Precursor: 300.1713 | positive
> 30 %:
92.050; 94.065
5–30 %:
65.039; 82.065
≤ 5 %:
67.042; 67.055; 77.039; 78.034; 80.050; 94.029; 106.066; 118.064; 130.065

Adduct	[M+H]+
Neutral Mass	299.1634
Formula	C17H21N3O2
Fragments	94.065 C6H8N+; 92.050 C6H6N+; 82.065 C5H8N+; 80.050 C5H6N+; 65.039 C5H5+
Smiles	COC(=O)c1cccn1C1CCN(Cc2cccnc2)CC1
Instrument	Bruker timsTOF Pro 2
Collision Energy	60 eV
Ccs	168.4
